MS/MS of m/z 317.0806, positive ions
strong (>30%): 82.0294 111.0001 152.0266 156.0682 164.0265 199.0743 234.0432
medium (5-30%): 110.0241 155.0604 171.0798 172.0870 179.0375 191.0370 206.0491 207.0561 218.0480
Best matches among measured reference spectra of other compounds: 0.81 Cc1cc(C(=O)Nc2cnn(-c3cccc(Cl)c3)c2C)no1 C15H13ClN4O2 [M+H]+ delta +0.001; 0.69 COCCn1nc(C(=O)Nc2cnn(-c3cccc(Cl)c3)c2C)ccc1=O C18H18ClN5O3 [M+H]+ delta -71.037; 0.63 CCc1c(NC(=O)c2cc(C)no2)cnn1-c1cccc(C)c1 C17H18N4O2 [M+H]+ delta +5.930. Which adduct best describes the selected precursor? [M+H]+. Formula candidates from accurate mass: C15H13ClN4O2 (+2.0 ppm), C14H21O2PS2 (+4.0 ppm), C8H9F5N6O2 (+8.3 ppm); 76 CHNOPSFCl formulas within 10 ppm. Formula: C15H13ClN4O2. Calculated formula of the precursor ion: C15H14ClN4O2+. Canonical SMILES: Cc1cc(C(=O)Nc2cnn(-c3cccc(Cl)c3)c2C)on1. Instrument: Bruker timsTOF Pro 2. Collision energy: 40 eV. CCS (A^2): 180.3.
